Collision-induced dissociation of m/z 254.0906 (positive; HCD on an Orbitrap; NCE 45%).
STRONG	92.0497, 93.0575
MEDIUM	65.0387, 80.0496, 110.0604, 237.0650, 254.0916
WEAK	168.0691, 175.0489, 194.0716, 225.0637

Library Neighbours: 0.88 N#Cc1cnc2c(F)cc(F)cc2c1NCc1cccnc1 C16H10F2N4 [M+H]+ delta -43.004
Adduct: [M+H]+
Neutral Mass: 253.0827
Formula: C12H10F3N3
Smiles: FC(F)(F)c1ccnc(NCc2cccnc2)c1
